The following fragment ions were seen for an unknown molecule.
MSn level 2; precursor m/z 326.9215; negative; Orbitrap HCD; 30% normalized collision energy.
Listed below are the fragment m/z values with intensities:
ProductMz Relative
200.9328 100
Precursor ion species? [M-H]-. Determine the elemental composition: C12H6Cl2N2OS2. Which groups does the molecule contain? amide; benzene ring; thiophene; thiazole; aryl chloride. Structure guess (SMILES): O=C(Nc1nccs1)c1sc2cc(Cl)ccc2c1Cl.
